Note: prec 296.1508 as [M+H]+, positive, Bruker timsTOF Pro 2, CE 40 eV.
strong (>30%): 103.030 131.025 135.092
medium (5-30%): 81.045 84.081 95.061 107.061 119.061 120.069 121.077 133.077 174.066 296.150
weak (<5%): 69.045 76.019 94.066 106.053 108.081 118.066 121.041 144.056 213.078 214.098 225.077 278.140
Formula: C16H17N5O
Smiles: CN(CC1CCc2nccn2C1)C(=O)c1ccc(C#N)cn1
